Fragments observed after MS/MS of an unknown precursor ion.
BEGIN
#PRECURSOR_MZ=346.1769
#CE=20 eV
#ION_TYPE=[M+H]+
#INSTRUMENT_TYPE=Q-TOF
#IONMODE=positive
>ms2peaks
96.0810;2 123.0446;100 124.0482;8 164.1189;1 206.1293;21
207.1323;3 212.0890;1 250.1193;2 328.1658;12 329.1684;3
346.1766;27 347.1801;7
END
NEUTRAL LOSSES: H2O (water) to 328.1658
FORMULA: C18H23N3O4
SMILES: C1CC1c1noc(CC2(O)CCCN(C(=O)c3c(C)coc3C)C2)n1
